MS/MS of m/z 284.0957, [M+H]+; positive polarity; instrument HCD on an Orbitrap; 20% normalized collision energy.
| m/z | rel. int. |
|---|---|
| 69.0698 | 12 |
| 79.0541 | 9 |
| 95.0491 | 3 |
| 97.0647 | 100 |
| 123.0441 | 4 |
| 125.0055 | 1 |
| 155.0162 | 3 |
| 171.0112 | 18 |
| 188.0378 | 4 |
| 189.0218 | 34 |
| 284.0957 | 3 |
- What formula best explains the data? C13H17NO4S
- Structure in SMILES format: COc1ccccc1S(=O)(=O)NC(=O)C1CC1(C)C
